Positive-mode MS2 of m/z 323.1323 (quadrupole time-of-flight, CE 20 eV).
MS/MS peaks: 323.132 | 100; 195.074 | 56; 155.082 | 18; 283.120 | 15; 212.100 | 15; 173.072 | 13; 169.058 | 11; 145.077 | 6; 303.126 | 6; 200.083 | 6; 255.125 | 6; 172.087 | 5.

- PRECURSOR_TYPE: [M+H]+
- Write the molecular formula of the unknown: C15H16F2N4O2
- Precursor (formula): C15H17F2N4O2+
- Annotated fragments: 283.120 C15H15N4O2+, 212.100 C10H12F2N3+, 195.074 C10H9F2N2+, 169.058 C8H7F2N2+, 155.082 C7H11N2O2+
- Can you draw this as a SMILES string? CC(NC(=O)C1CCC(=O)N1)c1nc2ccccc2n1C(F)F
